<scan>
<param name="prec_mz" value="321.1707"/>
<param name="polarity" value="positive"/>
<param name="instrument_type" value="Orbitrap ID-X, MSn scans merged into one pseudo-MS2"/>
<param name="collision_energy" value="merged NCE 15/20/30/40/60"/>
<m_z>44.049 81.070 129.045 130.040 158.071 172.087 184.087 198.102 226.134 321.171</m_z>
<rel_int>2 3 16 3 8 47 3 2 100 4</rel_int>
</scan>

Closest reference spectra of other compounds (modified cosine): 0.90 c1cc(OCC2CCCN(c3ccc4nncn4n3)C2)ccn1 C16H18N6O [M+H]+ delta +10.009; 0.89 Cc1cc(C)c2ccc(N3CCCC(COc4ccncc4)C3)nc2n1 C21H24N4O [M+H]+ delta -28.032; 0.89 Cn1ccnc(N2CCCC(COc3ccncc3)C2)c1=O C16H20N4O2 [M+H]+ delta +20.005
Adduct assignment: [M+H]+
Formulas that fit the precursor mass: C11H21F5N4O (-0.4 ppm), C19H20N4O (-0.9 ppm), C11H22ClFN8 (-1.8 ppm); 15 CHNOPSFCl formulas within 5 ppm
Formula: C19H20N4O
What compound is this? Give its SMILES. c1ccc2c(N3CCCC(COc4ccncc4)C3)ncnc2c1
